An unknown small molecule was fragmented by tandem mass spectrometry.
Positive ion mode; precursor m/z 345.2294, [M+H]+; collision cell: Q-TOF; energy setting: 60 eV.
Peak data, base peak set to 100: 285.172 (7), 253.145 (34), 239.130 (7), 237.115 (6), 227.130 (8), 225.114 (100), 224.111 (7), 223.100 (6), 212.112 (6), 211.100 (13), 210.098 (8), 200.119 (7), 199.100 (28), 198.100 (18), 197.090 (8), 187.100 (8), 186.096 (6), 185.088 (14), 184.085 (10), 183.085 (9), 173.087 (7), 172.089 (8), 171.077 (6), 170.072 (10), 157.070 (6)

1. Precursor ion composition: C19H29N4O2+
2. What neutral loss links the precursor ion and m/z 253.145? C4H12O2
3. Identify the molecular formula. C19H28N4O2
4. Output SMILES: COC1CCCN(c2cc(C)nc(N3CCCC(OC)C3)c2C#N)C1
